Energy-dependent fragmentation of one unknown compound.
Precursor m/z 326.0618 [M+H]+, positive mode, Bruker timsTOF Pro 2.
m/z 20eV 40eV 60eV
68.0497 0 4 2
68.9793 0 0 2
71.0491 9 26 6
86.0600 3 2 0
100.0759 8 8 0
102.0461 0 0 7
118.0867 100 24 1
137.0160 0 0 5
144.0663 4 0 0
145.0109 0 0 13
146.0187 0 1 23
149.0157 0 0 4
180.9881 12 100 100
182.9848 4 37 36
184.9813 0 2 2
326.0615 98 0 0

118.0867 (C5H12NO2+) dominates at low energy and 180.9881 (C9H6ClS+) at high energy.
From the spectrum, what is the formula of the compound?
C15H16ClNO3S
SMILES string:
O=C(Cc1csc2ccc(Cl)cc12)N1CC(O)(COC)C1
